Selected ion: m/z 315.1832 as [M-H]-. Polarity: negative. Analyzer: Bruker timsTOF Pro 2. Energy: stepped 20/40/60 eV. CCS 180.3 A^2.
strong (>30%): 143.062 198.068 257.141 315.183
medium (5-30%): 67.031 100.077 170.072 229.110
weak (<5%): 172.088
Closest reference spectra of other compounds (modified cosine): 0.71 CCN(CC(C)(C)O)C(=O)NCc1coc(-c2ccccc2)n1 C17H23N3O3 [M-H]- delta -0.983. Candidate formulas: C10H24N10S (-0.4 ppm), C17H24N4O2 (+1.7 ppm), C14H25FN4O3 (-1.9 ppm), C12H25ClN8 (+4.4 ppm); 18 CHNOPSFCl formulas within 10 ppm. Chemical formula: C17H24N4O2. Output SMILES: N(Cc1cccc(-n2ccnc2)c1)C(=O)N(CC)CC(C)(C)O.
